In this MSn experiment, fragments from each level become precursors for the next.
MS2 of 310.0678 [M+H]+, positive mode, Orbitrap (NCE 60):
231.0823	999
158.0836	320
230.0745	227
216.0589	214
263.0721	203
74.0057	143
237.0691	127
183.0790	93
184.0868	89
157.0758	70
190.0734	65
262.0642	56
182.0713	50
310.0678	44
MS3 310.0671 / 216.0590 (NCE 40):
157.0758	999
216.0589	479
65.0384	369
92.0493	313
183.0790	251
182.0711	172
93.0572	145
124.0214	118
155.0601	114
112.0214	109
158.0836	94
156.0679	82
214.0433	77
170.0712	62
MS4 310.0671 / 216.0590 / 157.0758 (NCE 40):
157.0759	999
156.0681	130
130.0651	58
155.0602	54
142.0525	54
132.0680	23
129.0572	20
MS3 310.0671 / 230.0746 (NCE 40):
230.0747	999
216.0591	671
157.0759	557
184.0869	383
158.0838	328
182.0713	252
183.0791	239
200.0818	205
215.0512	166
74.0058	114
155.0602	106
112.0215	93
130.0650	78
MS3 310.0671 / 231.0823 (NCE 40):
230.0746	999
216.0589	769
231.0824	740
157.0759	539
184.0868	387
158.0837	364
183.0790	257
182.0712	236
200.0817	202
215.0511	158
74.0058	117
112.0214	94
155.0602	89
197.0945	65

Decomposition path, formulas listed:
C13H16N3O2S2+, minus C2H6O2S gives C11H10N3S+, minus CHNS gives C10H9N2+
C13H16N3O2S2+, minus CH4O2S gives C12H12N3S+
C13H16N3O2S2+, minus CH3O2S gives C12H13N3S+
{"formula": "C13H15N3O2S2", "smiles": "CSc1ncc(C)c(Nc2ccc(S(C)(=O)=O)cc2)n1"}
